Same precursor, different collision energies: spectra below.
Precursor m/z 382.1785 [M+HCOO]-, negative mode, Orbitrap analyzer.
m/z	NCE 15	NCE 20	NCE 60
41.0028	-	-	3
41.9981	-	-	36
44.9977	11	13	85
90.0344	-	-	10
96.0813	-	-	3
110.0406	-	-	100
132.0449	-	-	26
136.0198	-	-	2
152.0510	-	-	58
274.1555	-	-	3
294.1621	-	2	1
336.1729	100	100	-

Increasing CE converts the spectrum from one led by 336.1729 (C17H23FN3O3-) to one led by 110.0406 (C6H5FN-).
- Which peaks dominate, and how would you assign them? 336.1729 C17H23FN3O3-, 132.0449 C8H6NO-, 110.0406 C6H5FN-, 41.9981 CNO-
- Which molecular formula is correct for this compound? C17H24FN3O3
- Enter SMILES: CCC(CO)N1CCN(C(=O)c2cc(NC(C)=O)ccc2F)CC1
